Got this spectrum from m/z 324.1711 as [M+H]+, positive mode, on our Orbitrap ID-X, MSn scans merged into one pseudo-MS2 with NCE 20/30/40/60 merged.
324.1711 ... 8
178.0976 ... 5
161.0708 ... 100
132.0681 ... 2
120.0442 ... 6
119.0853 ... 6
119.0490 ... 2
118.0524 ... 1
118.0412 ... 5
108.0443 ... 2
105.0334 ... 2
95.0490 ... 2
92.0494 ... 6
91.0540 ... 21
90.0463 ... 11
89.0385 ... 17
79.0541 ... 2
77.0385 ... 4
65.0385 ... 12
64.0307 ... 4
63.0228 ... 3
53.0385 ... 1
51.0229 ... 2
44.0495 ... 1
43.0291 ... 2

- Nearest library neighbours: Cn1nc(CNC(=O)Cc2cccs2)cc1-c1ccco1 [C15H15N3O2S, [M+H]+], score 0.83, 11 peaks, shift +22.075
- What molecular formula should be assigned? C19H21N3O2
- What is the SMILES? CCC(C(=O)NCc1cc(-c2ccco2)n(C)n1)c1ccccc1
